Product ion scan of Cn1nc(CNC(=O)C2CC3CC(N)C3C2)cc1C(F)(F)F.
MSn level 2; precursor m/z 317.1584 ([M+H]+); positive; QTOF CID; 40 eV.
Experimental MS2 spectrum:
masses <- c(163.048, 93.071, 91.055, 77.040, 110.097, 138.092, 180.075)
heights <- c(100, 31, 22, 13, 10, 6, 3)
Collision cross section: 174.7
